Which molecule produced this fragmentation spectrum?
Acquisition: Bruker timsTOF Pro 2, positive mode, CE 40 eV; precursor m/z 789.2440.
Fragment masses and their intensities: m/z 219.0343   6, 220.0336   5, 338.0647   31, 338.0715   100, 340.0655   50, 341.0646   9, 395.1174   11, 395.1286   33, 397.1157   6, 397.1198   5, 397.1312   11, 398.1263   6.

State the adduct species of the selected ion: [2M+H]+
Proposed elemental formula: C21H19ClN4O2
Best-matching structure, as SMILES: Cc1c(C(=O)Nc2ccc(C(=O)NC3CC3)cc2)cnn1-c1ccccc1Cl
